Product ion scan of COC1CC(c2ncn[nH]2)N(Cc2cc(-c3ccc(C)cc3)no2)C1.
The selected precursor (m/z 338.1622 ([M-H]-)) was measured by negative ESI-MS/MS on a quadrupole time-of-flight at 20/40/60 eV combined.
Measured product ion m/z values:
81.0337 5 C5H5O-
93.0206 5 C3HN4-
94.0415 12 C4H4N3-
108.0570 8 C5H6N3-
118.0411 8 C6H4N3-
120.0559 8 C6H6N3-
122.0359 11 C5H4N3O-
132.0439 4
133.0517 7 C6H5N4-
135.0672 21 C6H7N4-
145.0520 14 C7H5N4-
147.0668 12 C7H7N4-
167.0936 100 C7H11N4O-
179.0938 27 C8H11N4O-
185.0720 4 C11H9N2O-
189.0780 32 C9H9N4O-
206.0809 6
221.1041 34
306.1366 2 C17H16N5O-
338.1633 82 C18H20N5O2-
